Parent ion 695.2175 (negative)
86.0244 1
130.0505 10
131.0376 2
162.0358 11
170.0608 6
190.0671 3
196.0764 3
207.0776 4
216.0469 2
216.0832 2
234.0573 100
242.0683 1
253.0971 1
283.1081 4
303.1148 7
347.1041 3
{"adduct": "[2M-H]-", "neutral_mass": "348.1121", "formula": "C17H17FN2O5", "fragments": "303.1148 C16H16FN2O3-; 283.1081 C16H15N2O3-; 207.0776 C10H11N2O3-; 190.0671 C11H9FNO-; 170.0608 C11H8NO-; 162.0358 C9H5FNO-; 130.0505 C5H8NO3-", "smiles": "O=C(O)C1COCCN1C(=O)CCc1ncc(-c2ccccc2F)o1", "instrument": "Bruker timsTOF Pro 2", "collision_energy": "60 eV", "ccs": "242.2"}
